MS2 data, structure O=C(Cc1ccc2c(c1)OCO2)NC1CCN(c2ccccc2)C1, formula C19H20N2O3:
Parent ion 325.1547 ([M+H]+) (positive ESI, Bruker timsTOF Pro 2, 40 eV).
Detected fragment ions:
77.039:4[C6H5+] 104.050:7[C7H6N+] 106.066:3[C7H8N+] 118.066:3[C8H8N+] 135.045:100[C8H7O2+] 144.082:6[C10H10N+] 146.097:67[C10H12N+] 163.124:8[C10H15N2+]
